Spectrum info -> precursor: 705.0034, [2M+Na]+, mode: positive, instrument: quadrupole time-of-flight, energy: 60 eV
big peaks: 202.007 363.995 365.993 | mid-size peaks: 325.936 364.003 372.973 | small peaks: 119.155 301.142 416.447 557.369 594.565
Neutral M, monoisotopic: 341.0059
Molecular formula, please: C13H12ClN3O2S2
Structural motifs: amide; thioether; benzene ring; aryl chloride
Molecule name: 1-(8-chloro-2-methyl-3,4-dihydro-2H-1,4-benzoxazin-4-yl)-2-(1,3,4-thiadiazol-2-ylsulfanyl)ethan-1-one
Assigned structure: CC1CN(C(=O)CSc2nncs2)c2cccc(Cl)c2O1
